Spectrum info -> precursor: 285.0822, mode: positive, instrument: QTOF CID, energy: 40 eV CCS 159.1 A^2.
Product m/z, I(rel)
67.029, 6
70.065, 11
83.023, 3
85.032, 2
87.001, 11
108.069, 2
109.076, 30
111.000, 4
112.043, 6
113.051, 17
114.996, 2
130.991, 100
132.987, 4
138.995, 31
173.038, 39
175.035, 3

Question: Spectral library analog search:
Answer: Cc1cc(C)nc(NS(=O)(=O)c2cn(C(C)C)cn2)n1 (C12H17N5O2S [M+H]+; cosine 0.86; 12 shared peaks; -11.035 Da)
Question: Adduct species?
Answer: [M+H]+
Question: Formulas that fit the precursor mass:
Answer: C12H19Cl2FO2 (+1.1 ppm), C11H13FN4O2S (+2.1 ppm), C8H12ClF3N6 (-5.2 ppm), C12H22Cl2OS (-6.8 ppm), C12H14FN2O3P (+8.2 ppm); 38 CHNOPSFCl formulas within 10 ppm
Question: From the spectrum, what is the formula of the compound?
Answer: C11H13FN4O2S
Question: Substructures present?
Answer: sulfonamide, pyridine, imidazole, aryl fluoride
Question: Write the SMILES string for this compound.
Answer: S(=O)(=O)(Nc1ncccc1F)c1cn(C(C)C)cn1
